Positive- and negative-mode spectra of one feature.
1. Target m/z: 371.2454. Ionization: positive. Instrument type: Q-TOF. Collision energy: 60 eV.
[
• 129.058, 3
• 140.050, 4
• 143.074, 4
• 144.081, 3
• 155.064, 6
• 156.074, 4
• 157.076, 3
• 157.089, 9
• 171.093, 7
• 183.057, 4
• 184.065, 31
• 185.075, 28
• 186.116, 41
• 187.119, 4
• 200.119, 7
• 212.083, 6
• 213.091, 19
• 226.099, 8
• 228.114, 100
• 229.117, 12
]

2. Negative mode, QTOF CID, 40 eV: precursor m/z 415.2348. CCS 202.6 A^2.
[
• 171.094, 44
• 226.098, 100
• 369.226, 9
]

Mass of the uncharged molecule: 370.2381 from 371.2454 as [M+H]+, 370.2366 from 415.2348 as [M+HCOO]-.
Formula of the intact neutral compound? C21H30N4O2
Annotate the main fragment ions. from the [M+H]+ precursor, 228.114 C13H14N3O+; 226.099 C13H12N3O+; 200.119 C12H14N3+; 186.116 C12H14N2+; 184.065 C11H8N2O+
What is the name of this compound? N-{[2-(dimethylamino)quinolin-4-yl]methyl}-3-(2-methylpropyl)morpholine-4-carboxamide
Suggested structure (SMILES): CC(C)CC1COCCN1C(=O)NCc1cc(N(C)C)nc2ccccc12
